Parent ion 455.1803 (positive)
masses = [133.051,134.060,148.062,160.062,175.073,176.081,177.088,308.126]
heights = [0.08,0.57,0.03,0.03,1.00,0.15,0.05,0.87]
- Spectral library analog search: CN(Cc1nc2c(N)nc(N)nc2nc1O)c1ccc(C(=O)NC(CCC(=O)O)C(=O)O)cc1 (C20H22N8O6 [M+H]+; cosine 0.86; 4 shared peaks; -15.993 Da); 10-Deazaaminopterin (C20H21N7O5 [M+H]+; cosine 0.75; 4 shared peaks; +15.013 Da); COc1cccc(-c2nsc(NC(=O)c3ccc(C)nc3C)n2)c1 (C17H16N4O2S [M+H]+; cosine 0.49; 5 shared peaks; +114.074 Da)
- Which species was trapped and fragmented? [M+H]+
- Formula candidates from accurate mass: C14H28Cl2N10O3 (+1.6 ppm), C12H33Cl2N8O4P (-2.0 ppm), C20H22N8O5 (+3.8 ppm), C25H30ClF3S (+4.7 ppm), C12H29F2N6O8P (-4.9 ppm); 123 CHNOPSFCl formulas within 5 ppm
- Assigned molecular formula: C20H22N8O5
- For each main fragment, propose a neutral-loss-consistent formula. 308.126 C15H14N7O+, 177.088 C7H9N6+, 176.081 C7H8N6+, 175.073 C7H7N6+, 134.060 C8H8NO+
- Which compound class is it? Organic acids and derivatives > Carboxylic acids and derivatives > Amino acids, peptides, and analogues
- Write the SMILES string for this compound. CN(Cc1cnc2nc(N)nc(N)c2n1)c1ccc(C(=O)NC(CCC(=O)O)C(=O)O)cc1
- What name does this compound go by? methotrexate
- Instrument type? Orbitrap ID-X
- Energy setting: stepped or merged NCE 20/30/60
